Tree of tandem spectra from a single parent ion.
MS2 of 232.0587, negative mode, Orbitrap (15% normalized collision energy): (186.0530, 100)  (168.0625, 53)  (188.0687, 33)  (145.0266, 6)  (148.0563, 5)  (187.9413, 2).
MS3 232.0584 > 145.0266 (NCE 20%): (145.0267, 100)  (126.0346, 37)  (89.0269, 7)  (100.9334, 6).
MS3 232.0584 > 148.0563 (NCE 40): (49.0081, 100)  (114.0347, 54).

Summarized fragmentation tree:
C10H9F3NO2- -(C3H5NO2)-> C7H4F3-
C10H9F3NO2- -(CH2F2O2)-> C9H7FN-
Adduct	[M-H]-
Formula	C10H10F3NO2
Smiles	CNC(C(=O)O)c1ccc(C(F)(F)F)cc1
